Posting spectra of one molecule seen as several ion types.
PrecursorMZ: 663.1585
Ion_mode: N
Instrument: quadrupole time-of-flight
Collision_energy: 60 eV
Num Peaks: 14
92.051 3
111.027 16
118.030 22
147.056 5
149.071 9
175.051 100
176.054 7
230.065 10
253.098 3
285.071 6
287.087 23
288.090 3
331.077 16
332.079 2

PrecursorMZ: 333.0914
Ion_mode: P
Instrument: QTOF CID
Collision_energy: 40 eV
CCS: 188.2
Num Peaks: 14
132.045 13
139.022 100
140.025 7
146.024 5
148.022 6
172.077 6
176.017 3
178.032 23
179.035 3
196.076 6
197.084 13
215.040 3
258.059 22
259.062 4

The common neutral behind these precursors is 332.0829 from 663.1585 as [2M-H]-, 332.0841 from 333.0914 as [M+H]+.
Which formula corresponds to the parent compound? C16H16N2O4S
Can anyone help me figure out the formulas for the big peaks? from the [M+H]+ precursor, 258.059 C14H12NO2S+; 215.040 C12H9NOS+; 146.024 C8H4NO2+; 139.022 C7H7OS+; 132.045 C8H6NO+
Putative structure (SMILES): Cc1cc(C(=O)Nc2cccc(C(=O)NCC(=O)O)c2)sc1C
